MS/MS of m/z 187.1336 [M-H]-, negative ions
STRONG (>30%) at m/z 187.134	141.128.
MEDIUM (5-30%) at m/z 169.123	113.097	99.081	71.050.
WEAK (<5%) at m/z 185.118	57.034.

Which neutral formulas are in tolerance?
C10H20O3 (-2.0 ppm)
Which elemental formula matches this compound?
C10H20O3
Top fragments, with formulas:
169.123 C10H17O2-, 141.128 C9H17O-, 113.097 C7H13O-, 99.081 C6H11O-, 71.050 C4H7O-
Name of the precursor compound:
5-hydroxydecanoic acid
SMILES:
CCCCCC(O)CCCC(=O)O
Instrument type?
Orbitrap ID-X
Which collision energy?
NCE 20/30/60 merged
